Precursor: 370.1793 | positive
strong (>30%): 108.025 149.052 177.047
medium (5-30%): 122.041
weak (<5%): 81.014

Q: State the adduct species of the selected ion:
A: [M+H]+
Q: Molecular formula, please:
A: C18H20FN7O
Q: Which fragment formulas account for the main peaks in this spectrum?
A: 122.041 C7H5FN+; 108.025 C6H3FN+
Q: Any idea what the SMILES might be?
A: Cc1nnnn1-c1ccc(C(=O)N2CCC(Cc3ncc[nH]3)CC2)c(F)c1
Q: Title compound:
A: 1-[2-fluoro-4-(5-methyl-1H-1,2,3,4-tetrazol-1-yl)benzoyl]-4-[(1H-imidazol-2-yl)methyl]piperidine
Q: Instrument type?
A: Bruker timsTOF Pro 2
Q: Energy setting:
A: 60 eV
Q: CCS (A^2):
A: 193.7
